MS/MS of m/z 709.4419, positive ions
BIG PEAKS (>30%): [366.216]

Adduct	[2M+Na]+
Formula	C20H29N3O2
Instrument	Bruker timsTOF Pro 2
Collision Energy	40 eV
Ccs	274.7
